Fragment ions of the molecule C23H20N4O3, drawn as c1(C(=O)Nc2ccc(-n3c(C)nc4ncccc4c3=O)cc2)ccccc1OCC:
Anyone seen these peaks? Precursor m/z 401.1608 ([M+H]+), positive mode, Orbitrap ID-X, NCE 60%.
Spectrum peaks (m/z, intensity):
LARGE: [252.1007,279.0882 [C15H11N4O2+]]
MEDIUM: [121.0648 [C8H9O+],159.0554,253.1087 [C14H13N4O+],371.1140 [C21H15N4O3+],372.1218 [C21H16N4O3+]]
SMALL: [121.0284 [C7H5O2+],121.0396,281.1291,328.1086]
